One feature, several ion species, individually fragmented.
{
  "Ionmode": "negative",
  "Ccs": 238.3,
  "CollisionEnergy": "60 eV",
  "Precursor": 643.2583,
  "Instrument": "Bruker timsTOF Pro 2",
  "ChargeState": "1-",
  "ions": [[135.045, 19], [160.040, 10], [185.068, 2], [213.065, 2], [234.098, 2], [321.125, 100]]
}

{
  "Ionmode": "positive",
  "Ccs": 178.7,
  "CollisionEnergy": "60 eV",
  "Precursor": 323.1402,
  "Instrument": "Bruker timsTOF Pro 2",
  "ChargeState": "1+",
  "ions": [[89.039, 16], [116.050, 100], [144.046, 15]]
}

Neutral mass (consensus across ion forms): 322.1328 from 643.2583 as [2M-H]-, 322.1329 from 323.1402 as [M+H]+
1. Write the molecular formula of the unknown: C19H18N2O3
2. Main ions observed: from the [M+H]+ precursor, 144.046 C9H6NO+; 116.050 C8H6N+; 89.039 C7H5+
3. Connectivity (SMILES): O=C(c1cccc2[nH]ccc12)N1CCOC(c2cccc(O)c2)C1
